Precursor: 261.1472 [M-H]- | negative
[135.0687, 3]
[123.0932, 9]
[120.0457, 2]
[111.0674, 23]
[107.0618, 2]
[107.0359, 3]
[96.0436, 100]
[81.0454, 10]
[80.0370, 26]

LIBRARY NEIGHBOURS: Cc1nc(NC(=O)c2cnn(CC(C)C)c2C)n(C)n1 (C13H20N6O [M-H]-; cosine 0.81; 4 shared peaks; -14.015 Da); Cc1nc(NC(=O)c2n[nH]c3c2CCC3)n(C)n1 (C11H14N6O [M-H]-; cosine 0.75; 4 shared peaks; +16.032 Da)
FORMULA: C12H18N6O
SMILES: Cc1nc(NC(=O)c2cc(CC(C)C)n[nH]2)n(C)n1
INSTRUMENT: Bruker timsTOF Pro 2
COLLISION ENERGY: 60 eV
CCS: 170.2
